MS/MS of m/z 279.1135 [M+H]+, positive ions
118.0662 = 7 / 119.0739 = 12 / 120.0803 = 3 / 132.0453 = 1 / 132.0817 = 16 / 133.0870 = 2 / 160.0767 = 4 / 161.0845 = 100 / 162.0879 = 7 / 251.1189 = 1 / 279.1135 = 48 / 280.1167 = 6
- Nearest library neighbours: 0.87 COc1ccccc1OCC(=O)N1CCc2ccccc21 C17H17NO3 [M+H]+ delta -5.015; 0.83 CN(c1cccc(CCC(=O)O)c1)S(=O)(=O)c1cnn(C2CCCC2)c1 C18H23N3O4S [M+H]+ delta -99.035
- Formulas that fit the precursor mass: C12H17F3N2S (-0.8 ppm), C17H14N2O2 (+2.5 ppm), C14H18N2O2S (-9.6 ppm), C8H17F3N2O5 (-9.8 ppm); 28 CHNOPSFCl formulas within 10 ppm
- Provide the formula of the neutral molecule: C17H14N2O2
- Which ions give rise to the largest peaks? 161.0845 C10H11NO+; 160.0767 C10H10NO+; 132.0817 C9H10N+; 119.0739 C8H9N+; 118.0662 C8H8N+
- Title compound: 4-[2-(2,3-dihydro-1H-indol-1-yl)-2-oxoethoxy]benzonitrile
- Resolved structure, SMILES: N#Cc1ccc(OCC(=O)N2CCc3ccccc32)cc1
- Instrument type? Bruker timsTOF Pro 2
- Energy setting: 20 eV
- Collision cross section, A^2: 171.3
